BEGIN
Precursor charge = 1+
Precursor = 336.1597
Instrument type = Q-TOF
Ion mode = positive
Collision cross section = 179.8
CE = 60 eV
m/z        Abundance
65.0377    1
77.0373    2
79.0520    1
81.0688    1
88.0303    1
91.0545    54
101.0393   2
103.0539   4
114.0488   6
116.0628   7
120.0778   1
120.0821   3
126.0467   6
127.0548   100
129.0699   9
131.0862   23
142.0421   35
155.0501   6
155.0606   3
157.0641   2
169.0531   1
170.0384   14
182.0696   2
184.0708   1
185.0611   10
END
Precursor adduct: [M+H]+. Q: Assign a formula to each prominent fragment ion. 142.0421 C10H6O+, 127.0548 C10H7+, 91.0545 C7H7+. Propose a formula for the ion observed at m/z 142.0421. C10H6O+. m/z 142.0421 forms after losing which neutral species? C11H16NO2. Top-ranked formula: C21H21NO3. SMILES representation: COc1cc2ccccc2cc1C(=O)N(CCO)Cc1ccccc1.
